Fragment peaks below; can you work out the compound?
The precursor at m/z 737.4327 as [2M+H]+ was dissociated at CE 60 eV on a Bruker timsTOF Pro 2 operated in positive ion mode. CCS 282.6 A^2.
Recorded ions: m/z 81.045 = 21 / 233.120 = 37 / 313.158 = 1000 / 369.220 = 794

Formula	C20H25FN6
Smiles	c1ccc(F)c(Cc2nnc3n2CCN(Cc2cnn(C(C)(C)C)c2)C3)c1
Name	1-tert-butyl-4-({3-[(2-fluorophenyl)methyl]-5H,6H,7H,8H-[1,2,4]triazolo[4,3-a]pyrazin-7-yl}methyl)-1H-pyrazole
